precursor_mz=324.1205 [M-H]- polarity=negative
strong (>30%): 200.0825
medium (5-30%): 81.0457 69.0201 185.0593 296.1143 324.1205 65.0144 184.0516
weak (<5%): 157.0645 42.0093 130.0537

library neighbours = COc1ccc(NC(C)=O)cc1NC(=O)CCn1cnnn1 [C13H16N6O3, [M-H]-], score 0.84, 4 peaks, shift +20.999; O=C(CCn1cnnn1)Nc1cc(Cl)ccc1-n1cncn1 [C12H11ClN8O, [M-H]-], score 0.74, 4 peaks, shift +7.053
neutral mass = 325.1287
formula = C15H15N7O2
fragments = 200.0825 C11H10N3O-; 184.0516 C10H6N3O-; 81.0457 C4H5N2-; 69.0201 CHN4-; 65.0144 C3HN2-
groups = amide, ketone, benzene ring, imidazole
smiles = Cn1ccnc1C(=O)c1ccc(NC(=O)CCn2cnnn2)cc1
instrument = Orbitrap ID-X, MSn scans merged into one pseudo-MS2
collision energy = NCE 20/30/40/60 merged
